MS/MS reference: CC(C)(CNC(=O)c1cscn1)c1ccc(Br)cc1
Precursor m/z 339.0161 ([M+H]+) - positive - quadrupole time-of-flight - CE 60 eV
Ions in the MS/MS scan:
{"peaks": [[111.9855,1.00],[168.9654,0.49],[90.0465,0.33],[117.0706,0.18],[83.9903,0.16],[89.0388,0.15],[104.0624,0.09],[115.0538,0.04],[91.0545,0.02]]}
